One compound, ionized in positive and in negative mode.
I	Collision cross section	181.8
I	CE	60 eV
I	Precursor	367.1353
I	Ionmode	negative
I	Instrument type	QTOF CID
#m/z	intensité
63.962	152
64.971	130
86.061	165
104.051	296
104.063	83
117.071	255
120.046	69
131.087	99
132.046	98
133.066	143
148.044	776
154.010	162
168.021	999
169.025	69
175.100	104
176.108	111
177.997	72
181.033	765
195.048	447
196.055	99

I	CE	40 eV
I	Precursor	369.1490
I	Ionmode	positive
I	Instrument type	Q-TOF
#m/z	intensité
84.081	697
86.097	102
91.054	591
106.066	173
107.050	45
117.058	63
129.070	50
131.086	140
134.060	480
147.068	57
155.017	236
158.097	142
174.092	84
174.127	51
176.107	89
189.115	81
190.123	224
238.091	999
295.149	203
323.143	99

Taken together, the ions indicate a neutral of 368.1426 from 367.1353 as [M-H]-; 368.1417 from 369.1490 as [M+H]+.
{"formula": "C17H24N2O5S", "fragments": "from the [M-H]- precursor, 195.048 C10H11O2S-; 181.033 C9H9O2S-; 148.044 C5H10NO2S-; 104.051 C7H6N-; 86.061 C4H8NO-", "smiles": "CC(C)(C(=O)O)C(=O)NCc1cccc(S(=O)(=O)N2CCCCC2)c1"}
